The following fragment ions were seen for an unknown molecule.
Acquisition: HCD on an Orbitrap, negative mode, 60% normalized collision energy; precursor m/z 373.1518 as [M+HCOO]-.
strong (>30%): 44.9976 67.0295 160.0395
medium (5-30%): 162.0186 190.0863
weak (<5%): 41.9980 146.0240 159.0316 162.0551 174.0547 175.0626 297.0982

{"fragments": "67.0295 C3H3N2-", "formula": "C17H20N4O3", "rdbe": "10", "groups": "amide, methoxy, benzene ring, indole, imidazole", "smiles": "COc1ccc(OC)c2c1cc(C(=O)NCCn1ccnc1)n2C"}
